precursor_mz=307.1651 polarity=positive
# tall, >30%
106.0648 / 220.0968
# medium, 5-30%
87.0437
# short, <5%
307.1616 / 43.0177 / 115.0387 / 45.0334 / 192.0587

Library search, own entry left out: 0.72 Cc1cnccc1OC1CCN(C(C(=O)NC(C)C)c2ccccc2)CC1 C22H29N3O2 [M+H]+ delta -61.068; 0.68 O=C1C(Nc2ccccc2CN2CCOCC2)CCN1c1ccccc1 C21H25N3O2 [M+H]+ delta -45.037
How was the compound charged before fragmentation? [M+H]+
Give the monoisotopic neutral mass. 306.1580
Formulas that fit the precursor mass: C16H22N2O4 (-0.4 ppm), C11H22F4N2O3 (+3.8 ppm), C9H19F5N6 (-4.3 ppm); 12 CHNOPSFCl formulas within 5 ppm
What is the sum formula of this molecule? C16H22N2O4
Note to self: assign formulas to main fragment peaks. 220.0968 C12H14NO3+; 106.0648 C7H8N+; 87.0437 C4H7O2+
Candidate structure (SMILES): O=C(O)CCCC(=O)Nc1ccc(CN2CCOCC2)cc1
MS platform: Orbitrap ID-X
Energy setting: NCE 15/20/60 merged
